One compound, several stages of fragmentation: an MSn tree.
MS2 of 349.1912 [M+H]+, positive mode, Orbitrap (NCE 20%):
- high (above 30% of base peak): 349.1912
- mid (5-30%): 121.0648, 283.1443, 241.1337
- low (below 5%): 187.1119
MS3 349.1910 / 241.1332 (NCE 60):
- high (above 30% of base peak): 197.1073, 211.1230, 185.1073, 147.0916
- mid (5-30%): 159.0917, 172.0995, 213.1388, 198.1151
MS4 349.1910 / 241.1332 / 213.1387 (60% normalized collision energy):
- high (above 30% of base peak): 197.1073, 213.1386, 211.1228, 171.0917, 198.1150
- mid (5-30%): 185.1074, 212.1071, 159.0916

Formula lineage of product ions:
C22H25N2O2+, minus C7H8O gives C15H17N2O+, minus CO gives C14H17N2+
formula: C22H24N2O2
smiles: COc1cccc(CN2C(=O)C3CCCC3=Nc3cc(C)c(C)cc32)c1
